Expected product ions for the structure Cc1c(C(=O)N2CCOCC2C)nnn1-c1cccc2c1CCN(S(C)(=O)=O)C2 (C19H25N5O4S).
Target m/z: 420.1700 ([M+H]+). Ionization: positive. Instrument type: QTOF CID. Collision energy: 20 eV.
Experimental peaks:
128.071 = 49 C6H10NO2+, 144.081 = 30, 214.110 = 21, 251.086 = 88, 291.090 = 257 C13H15N4O2S+, 292.083 = 28, 293.097 = 225, 305.133 = 30, 319.087 = 77 C14H15N4O3S+, 364.170 = 85, 392.165 = 413, 420.170 = 999 C19H26N5O4S+
